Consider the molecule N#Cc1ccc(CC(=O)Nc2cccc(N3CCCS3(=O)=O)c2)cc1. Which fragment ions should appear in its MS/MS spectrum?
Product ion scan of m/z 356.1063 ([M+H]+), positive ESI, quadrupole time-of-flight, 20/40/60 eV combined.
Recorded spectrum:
m/e	120.0811	121.0758	213.0670	225.0702	356.1088
RelativeIntensity	1.00	0.76	0.21	0.10	0.47
Ion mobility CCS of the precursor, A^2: 188.1
